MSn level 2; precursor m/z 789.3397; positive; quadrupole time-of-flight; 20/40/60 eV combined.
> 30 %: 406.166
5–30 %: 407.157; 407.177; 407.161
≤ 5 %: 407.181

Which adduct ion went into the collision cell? [2M+Na]+. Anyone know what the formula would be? C20H22FN5O2.
